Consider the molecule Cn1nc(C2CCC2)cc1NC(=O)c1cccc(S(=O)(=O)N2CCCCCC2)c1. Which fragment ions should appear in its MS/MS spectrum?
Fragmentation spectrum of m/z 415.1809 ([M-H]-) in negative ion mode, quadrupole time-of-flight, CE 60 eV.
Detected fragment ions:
64.971 41
162.059 312
222.068 65
224.084 77
225.091 999
252.115 66
253.122 76
387.152 76
